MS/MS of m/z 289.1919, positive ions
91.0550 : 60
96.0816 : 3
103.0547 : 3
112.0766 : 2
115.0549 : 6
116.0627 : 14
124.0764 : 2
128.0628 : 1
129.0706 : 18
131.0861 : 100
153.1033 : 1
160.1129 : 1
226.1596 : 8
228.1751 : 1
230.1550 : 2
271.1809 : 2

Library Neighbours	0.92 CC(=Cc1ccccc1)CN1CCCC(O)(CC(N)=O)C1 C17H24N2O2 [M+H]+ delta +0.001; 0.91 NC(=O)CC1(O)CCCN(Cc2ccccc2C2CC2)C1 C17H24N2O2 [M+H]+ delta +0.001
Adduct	[M+H]+
Formula	C17H24N2O2
Fragments	131.0861 C10H11+, 129.0706 C10H9+, 91.0550 C7H7+
Rdbe	7
Name	2-[3-hydroxy-1-(4-phenylbut-3-en-1-yl)piperidin-3-yl]acetamide
Smiles	NC(=O)CC1(O)CCCN(CCC=Cc2ccccc2)C1
Instrument	Bruker timsTOF Pro 2
Collision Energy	40 eV
Ccs	169.9
